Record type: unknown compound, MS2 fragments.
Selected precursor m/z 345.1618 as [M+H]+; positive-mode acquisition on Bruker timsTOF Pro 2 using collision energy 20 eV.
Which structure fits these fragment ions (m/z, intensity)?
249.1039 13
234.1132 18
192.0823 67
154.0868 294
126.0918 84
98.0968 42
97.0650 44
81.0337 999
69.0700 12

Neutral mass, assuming [M+H]+: 345.1618 - 1.0073 = 344.1545 Da.
formula_candidates=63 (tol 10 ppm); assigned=C19H21FN2O3; error=+2.6 ppm; rdbe=10
Which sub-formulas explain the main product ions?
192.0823 C11H11FNO+, loss of C8H11NO2
154.0868 C8H12NO2+, loss of C11H10FNO
126.0918 C7H12NO+, loss of C12H10FNO2
97.0650 C6H9O+, loss of C13H13FN2O2
81.0337 C5H5O+, loss of C14H17FN2O2
Proposed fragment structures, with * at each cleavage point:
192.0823 *N(Cc1ccco1)c1ccc(F)cc1
154.0868 *C(=O)CNC(=O)C1CCCC1
126.0918 *CNC(=O)C1CCCC1
97.0650 *C(=O)C1CCCC1
The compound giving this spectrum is 2-(cyclopentylformamido)-N-(4-fluorophenyl)-N-[(furan-2-yl)methyl]acetamide, C19H21FN2O3, SMILES O=C(NCC(=O)N(Cc1ccco1)c1ccc(F)cc1)C1CCCC1.
